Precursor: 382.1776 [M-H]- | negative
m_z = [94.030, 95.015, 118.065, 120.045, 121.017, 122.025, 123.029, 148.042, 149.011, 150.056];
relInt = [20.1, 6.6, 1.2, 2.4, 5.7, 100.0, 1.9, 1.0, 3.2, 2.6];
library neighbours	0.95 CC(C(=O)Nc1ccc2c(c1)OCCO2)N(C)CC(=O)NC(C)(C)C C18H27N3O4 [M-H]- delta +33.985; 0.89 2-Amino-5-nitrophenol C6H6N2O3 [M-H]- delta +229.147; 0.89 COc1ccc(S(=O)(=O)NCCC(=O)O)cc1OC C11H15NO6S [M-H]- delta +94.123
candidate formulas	C21H25N3O4 (+1.0 ppm), C14H22F5N7 (-2.1 ppm), C19H22FN7O (-5.5 ppm), C9H22F5N9O2 (+8.4 ppm); 69 CHNOPSFCl formulas within 10 ppm
formula	C21H25N3O4
fragments	149.011 C7H3NO3-; 122.025 C6H4NO2-; 121.017 C6H3NO2-; 94.030 C5H4NO-
groups	amide; tertiary amine; benzene ring
smiles	CNC(=O)c1ccc(CN(C)C(C)C(=O)Nc2ccc3c(c2)OCCO3)cc1
name	4-[({1-[(2,3-dihydro-1,4-benzodioxin-6-yl)carbamoyl]ethyl}(methyl)amino)methyl]-N-methylbenzamide
instrument	Bruker timsTOF Pro 2
collision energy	60 eV
ccs	200.4
